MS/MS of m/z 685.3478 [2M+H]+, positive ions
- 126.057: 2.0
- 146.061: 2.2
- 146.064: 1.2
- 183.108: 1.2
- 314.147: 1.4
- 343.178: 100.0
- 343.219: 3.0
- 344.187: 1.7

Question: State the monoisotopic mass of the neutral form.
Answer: 342.1692
Question: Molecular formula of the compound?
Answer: C18H22N4O3
Question: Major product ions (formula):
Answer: 343.178 C18H23N4O3+
Question: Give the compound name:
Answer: 1-{1-[(3-cyano-4-methoxyphenyl)methyl]azetidin-3-yl}-N-methyl-5-oxopyrrolidine-3-carboxamide
Question: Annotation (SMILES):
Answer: CNC(=O)C1CC(=O)N(C2CN(Cc3ccc(OC)c(C#N)c3)C2)C1
Question: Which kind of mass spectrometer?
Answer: Bruker timsTOF Pro 2
Question: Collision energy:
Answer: 40 eV
Question: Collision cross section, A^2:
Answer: 268.6
